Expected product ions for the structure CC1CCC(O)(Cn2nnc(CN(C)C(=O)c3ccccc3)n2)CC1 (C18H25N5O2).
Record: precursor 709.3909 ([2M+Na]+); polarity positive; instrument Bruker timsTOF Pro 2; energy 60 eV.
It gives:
118.066 43
156.079 132
183.066 565
196.061 52
197.069 87
199.085 61
200.069 38
226.096 616
310.178 64
338.185 953
366.190 999
